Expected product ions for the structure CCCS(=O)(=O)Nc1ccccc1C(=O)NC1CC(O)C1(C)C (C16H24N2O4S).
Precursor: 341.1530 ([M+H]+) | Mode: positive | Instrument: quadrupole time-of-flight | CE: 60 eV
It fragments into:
<65.038, 3>(C5H5+) <79.054, 2>(C6H7+) <81.070, 3>(C6H9+) <82.995, 4> <90.034, 3>(C6H4N+) <92.050, 33>(C6H6N+) <110.006, 21>(C5H4NS+) <119.036, 3>(C7H5NO+) <120.045, 100>(C7H6NO+) <147.055, 3>(C8H7N2O+) <165.996, 35>(C7H4NO2S+) <167.993, 2>
CCS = 181.8
